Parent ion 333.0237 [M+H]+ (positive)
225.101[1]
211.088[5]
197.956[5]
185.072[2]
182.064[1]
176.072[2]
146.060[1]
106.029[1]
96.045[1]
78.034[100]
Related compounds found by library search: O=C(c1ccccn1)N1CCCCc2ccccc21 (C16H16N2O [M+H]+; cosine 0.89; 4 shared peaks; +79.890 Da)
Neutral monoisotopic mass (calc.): 332.0160
Give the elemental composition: C15H13BrN2O2
Major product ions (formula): 211.088 C13H11N2O+; 197.956 C7H5BrNO+; 78.034 C5H4N+
Groups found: amide, benzene ring, pyridine, aryl bromide
Annotation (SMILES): CC1CN(C(=O)c2ccccn2)c2cc(Br)ccc2O1
Which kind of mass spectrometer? Bruker timsTOF Pro 2
Which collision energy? 60 eV
CCS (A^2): 165.5
